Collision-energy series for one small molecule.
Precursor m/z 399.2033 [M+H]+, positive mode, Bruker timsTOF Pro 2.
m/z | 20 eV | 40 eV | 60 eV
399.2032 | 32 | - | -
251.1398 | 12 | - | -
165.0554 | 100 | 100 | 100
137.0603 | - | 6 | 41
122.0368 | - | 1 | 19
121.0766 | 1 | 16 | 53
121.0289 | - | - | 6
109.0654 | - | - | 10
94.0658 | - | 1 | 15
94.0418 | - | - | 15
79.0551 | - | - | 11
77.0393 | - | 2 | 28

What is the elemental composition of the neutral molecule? C21H26N4O4. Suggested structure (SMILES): COc1ccc(C(=O)N2CCN(C(=O)C3CCc4[nH]ncc4C3)CC2)cc1OC.
